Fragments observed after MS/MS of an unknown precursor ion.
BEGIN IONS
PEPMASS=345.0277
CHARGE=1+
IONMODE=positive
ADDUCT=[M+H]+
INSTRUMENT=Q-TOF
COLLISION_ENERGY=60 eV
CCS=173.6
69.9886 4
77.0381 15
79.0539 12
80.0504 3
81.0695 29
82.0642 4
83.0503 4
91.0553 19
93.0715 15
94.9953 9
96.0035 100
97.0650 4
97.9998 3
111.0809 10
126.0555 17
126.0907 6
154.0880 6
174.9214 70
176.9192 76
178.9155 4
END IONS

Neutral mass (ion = [M+H]+): 345.0277 - 1.0073 = 344.0204 Da.
The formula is C13H17BrN2O2S (+2.9 ppm, RDBE 6).
Breaking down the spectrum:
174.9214 C5H4BrS+, loss of C8H14N2O2
126.0555 C6H8NO2+, loss of C7H10BrNS
111.0809 C7H11O+, loss of C6H7BrN2OS
96.0035 C5H4S+, loss of C8H14BrN2O2
93.0715 C7H9+, loss of C6H9BrN2O2S
91.0553 C7H7+, loss of C6H11BrN2O2S
81.0695 C6H9+, loss of C7H9BrN2O2S
79.0539 C6H7+, loss of C7H11BrN2O2S
77.0381 C6H5+, loss of C7H13BrN2O2S
Q: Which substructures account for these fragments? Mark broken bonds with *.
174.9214 *Cc1ccc(Br)s1
111.0809 *CCC1(C*)CCOC1
96.0035 *Cc1ccc(*)s1
Result: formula C13H17BrN2O2S, SMILES O=C(NCc1ccc(Br)s1)N1CCC2(CCOC2)C1
